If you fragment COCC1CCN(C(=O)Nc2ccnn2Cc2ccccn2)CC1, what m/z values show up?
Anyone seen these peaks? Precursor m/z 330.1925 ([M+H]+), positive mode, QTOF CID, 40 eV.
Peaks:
81.070 2 C6H9+
92.050 78 C6H6N+
98.097 9 C6H12N+
130.123 8 C7H16NO+
201.078 100 C10H9N4O+
CCS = 182.1
